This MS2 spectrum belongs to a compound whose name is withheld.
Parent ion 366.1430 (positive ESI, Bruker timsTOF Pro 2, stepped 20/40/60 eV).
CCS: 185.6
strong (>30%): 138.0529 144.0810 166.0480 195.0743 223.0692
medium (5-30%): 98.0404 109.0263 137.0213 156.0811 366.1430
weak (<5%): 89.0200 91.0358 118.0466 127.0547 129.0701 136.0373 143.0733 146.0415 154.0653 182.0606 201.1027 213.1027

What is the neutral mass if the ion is [M+H]+? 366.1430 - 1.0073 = 365.1357 Da.
Within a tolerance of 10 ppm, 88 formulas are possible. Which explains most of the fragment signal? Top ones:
C11H18F3N9S -0.2 ppm, 100%
C9H20F4N7O2P +1.4 ppm, 100%
C18H18F3N3O2 +1.7 ppm, 100%
C8H16F5N9O2 +2.8 ppm, 100%
C8H19F4N9OS -3.3 ppm, 100%
Coverage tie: C18H18F3N3O2 and C11H18F3N9S. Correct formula C18H18F3N3O2, mass error +1.7 ppm, RDBE 10.
Assign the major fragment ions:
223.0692 C8H10F3N2O2+, loss of C10H9N
195.0743 C7H10F3N2O+, loss of C11H9NO
166.0480 C6H7F3NO+, loss of C12H12N2O
156.0811 C11H10N+, loss of C7H9F3N2O2
144.0810 C10H10N+, loss of C8H9F3N2O2
138.0529 C5H7F3N+, loss of C13H12N2O2
137.0213 C5H4F3O+, loss of C13H15N3O
109.0263 C4H4F3+, loss of C14H15N3O2
98.0404 C5H5FN+, loss of C13H14F2N2O2
Confirmed: O=C(CNC(=O)C1CNCC1C(F)(F)F)Nc1cccc2ccccc12 (C18H18F3N3O2).
Can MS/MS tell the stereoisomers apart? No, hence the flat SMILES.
